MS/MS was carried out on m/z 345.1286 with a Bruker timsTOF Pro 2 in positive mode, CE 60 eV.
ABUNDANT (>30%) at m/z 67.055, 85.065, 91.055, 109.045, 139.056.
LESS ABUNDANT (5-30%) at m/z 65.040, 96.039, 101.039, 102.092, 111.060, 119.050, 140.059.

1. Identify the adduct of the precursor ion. [M+H]+
2. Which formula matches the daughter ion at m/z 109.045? C7H6F+
3. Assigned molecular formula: C15H21FN2O4S
4. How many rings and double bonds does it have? 6
5. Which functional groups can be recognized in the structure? sulfone; urea; benzene ring; aryl fluoride
6. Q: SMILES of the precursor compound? C1CC(NC(=O)NC(C)c2ccc(S(C)(=O)=O)c(F)c2)CCO1
